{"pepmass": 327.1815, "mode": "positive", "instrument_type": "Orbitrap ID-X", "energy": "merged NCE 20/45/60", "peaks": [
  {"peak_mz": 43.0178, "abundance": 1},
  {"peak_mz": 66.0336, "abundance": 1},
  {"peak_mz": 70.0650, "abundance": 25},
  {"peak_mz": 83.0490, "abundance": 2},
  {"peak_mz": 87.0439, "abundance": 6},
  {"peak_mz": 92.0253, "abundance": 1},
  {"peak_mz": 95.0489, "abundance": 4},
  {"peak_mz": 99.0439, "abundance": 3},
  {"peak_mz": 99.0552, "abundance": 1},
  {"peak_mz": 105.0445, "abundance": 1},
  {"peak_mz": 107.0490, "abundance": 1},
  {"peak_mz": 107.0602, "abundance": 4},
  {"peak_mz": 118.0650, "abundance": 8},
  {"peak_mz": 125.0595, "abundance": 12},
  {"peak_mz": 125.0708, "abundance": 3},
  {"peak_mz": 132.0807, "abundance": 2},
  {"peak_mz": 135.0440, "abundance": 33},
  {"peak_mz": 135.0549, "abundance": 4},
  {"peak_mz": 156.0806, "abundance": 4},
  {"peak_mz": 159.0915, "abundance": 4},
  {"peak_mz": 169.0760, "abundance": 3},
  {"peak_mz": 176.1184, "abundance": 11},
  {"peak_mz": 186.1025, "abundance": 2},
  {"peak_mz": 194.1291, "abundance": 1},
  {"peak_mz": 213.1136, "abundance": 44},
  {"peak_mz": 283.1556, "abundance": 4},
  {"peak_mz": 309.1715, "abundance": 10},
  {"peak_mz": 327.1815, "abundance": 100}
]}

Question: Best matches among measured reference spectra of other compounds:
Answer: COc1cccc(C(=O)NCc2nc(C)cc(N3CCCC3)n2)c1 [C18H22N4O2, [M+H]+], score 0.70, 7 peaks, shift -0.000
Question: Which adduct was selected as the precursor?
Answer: [M+H]+
Question: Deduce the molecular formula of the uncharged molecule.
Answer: C18H22N4O2
Question: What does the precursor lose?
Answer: H2O (water) to 309.1715
Question: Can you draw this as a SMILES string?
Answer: c1ccc(-c2nnc(C)c(N3CCC4(CC3)OCCO4)n2)cc1C
